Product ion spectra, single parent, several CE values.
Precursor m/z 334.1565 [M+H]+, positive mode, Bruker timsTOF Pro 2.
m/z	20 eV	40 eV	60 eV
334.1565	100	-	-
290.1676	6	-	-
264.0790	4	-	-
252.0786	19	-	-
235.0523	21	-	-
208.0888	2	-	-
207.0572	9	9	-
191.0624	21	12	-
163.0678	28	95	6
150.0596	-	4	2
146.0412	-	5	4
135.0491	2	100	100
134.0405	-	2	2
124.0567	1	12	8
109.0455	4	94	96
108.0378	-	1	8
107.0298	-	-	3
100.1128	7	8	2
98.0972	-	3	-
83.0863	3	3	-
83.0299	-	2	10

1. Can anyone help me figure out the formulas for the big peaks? 252.0786 C11H11FN3O3+, 235.0523 C11H8FN2O3+, 191.0624 C10H8FN2O+, 163.0678 C9H8FN2+, 109.0455 C7H6F+
2. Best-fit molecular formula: C17H20FN3O3
3. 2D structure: CC1CCCCN1C(=O)Cn1c(Cc2ccc(F)cc2)noc1=O
4. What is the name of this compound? 3-[(4-fluorophenyl)methyl]-4-[2-(2-methylpiperidin-1-yl)-2-oxoethyl]-4,5-dihydro-1,2,4-oxadiazol-5-one
